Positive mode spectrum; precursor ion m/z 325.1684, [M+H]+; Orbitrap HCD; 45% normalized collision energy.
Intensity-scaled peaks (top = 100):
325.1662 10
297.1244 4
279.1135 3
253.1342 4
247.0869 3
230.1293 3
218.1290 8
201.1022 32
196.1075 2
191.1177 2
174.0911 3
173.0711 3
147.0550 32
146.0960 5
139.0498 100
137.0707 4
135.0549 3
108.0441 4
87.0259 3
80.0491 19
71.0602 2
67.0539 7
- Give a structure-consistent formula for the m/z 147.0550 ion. C8H7N2O+
- Loss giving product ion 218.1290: C3H9NOS
- Deduce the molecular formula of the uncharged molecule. C15H24N4O2S
- SMILES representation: COc1nn(C)cc1C(=O)N1CCCN(C2CCSC2)CC1
